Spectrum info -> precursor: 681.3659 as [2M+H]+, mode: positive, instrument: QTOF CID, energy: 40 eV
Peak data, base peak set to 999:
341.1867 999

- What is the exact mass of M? 340.1787
- Which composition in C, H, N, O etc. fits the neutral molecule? C20H24N2O3
- Fragmentation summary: 341.1867 C20H25N2O3+
